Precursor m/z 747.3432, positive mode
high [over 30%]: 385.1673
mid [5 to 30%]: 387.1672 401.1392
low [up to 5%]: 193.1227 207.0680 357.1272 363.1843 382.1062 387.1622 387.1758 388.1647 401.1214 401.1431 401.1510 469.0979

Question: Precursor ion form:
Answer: [2M+Na]+
Question: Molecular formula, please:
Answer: C18H26N4O2S
Question: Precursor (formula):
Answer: C36H52N8NaO4S2+
Question: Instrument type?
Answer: Bruker timsTOF Pro 2
Question: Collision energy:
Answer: 20 eV
Question: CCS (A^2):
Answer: 261.6
